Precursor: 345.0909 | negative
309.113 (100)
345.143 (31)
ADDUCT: [M+Cl]-
FORMULA: C12H18N6O2S
SMILES: C(CC)S(=O)(=O)NCCNc1ccc(-n2cccn2)nn1
INSTRUMENT: Orbitrap ID-X
COLLISION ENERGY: 20% (normalized)
